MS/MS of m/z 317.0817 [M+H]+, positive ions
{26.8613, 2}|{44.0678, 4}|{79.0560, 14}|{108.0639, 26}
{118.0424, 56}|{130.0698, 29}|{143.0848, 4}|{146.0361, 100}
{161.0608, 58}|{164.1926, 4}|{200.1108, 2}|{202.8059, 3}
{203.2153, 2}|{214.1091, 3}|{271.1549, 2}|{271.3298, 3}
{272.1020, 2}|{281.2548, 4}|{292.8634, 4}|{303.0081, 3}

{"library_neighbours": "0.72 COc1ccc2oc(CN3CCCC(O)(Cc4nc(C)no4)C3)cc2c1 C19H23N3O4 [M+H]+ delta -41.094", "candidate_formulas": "C13H12N6O2S (+0.6 ppm), C8H15F3N6S2 (-2.4 ppm), C10H10F6N4O (-4.6 ppm), C9H20N2O6S2 (-5.9 ppm); 70 CHNOPSFCl formulas within 10 ppm", "formula": "C13H12N6O2S", "groups": "sulfonamide; benzene ring; pyridine", "smiles": "CN(c1cccnc1)S(=O)(=O)c1cccc(-n2cnnn2)c1", "instrument": "Bruker timsTOF Pro 2", "collision_energy": "60 eV", "ccs": "187.4"}
